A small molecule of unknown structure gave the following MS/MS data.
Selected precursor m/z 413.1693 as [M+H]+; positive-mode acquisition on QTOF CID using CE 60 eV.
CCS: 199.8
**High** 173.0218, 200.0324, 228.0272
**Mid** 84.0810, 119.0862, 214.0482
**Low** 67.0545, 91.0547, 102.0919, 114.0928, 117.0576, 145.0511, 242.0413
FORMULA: C20H23F3N2O4
SMILES: O=C(c1cc2ccc(OC(F)(F)F)cc2[nH]1)N1CCC(OC2CCOCC2)CC1
NAME: 2-[4-(oxan-4-yloxy)piperidine-1-carbonyl]-6-(trifluoromethoxy)-1H-indole
